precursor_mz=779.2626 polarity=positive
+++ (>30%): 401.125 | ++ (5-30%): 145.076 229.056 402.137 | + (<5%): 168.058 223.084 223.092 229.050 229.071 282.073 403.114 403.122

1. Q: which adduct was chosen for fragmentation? [2M+Na]+
2. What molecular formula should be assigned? C18H18N8S
3. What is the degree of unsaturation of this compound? 14
4. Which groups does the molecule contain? thioether; benzene ring; pyridine
5. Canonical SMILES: CCn1c(SC(C)c2nnnn2-c2ccccc2)nnc1-c1ccncc1
6. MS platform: Bruker timsTOF Pro 2
7. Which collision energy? 20/40/60 eV combined
8. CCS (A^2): 274.6
